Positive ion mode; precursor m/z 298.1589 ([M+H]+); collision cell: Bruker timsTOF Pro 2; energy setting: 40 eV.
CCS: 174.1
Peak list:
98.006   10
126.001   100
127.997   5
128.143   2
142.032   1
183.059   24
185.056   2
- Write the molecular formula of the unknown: C14H23N3O2S
- Can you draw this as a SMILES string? Cc1cc(C(=O)NC(C)(C)C(=O)NCC(C)(C)C)ns1
